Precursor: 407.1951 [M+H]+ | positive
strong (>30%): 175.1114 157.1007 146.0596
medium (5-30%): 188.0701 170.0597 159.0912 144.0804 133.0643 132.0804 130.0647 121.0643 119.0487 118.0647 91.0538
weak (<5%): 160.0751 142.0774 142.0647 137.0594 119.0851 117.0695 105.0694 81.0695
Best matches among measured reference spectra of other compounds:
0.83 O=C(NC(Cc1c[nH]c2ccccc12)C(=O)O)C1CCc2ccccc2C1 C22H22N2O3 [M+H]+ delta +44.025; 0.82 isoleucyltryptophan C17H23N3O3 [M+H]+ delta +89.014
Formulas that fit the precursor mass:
C18H27N6O3P (-1.0 ppm), C13H27F4N6O2P (+2.2 ppm), C24H26N2O4 (-3.5 ppm), C14H29F3N4O4S (+4.1 ppm), C17H26ClF3N6 (+4.6 ppm); 57 CHNOPSFCl formulas within 5 ppm
Which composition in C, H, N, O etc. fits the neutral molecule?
C24H26N2O4
Which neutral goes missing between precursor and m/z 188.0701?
C13H17NO2
Structurally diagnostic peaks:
159.0912 = tryptophan immonium, 130.0647 = indolylmethyl (quinolinium)
Predicted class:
Carboxylic acids and derivatives
Give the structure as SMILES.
CC1(C)CCc2cc(CC(=O)NC(Cc3c[nH]c4ccccc34)C(=O)O)ccc2O1
Instrument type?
Orbitrap ID-X
Which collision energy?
NCE 60%
